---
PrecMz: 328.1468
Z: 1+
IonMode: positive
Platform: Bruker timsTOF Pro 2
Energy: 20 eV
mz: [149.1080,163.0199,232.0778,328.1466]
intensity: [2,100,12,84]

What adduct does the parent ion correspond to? [M+H]+. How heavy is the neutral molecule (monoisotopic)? 327.1383. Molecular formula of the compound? C18H18FN3O2. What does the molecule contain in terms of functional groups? amide; benzene ring; pyrrolidine; furan; pyrazole; aryl fluoride. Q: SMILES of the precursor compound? Cc1nn(C)cc1C1CCCN1C(=O)c1ccc(F)c2occc12.
